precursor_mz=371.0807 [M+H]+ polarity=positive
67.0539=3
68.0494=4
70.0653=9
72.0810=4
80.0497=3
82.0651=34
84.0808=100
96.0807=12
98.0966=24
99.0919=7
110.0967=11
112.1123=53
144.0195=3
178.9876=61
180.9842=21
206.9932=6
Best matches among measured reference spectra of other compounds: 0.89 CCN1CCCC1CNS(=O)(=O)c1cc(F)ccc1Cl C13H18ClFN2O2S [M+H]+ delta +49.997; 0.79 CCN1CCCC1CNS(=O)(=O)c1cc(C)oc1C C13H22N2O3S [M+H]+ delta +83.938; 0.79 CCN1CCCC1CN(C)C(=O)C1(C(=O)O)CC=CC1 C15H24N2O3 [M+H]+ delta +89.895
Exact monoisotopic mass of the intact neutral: 370.0730
Composition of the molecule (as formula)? C14H18ClF3N2O2S
Assign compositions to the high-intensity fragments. 178.9876 C7H3ClF3+; 112.1123 C7H14N+; 110.0967 C7H12N+; 98.0966 C6H12N+; 96.0807 C6H10N+; 84.0808 C5H10N+; 82.0651 C5H8N+; 70.0653 C4H8N+
Proposed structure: C(C)N1CCCC(NS(=O)(=O)c2ccc(Cl)c(C(F)(F)F)c2)C1
MS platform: Bruker timsTOF Pro 2
Collision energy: 60 eV
CCS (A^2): 183.9
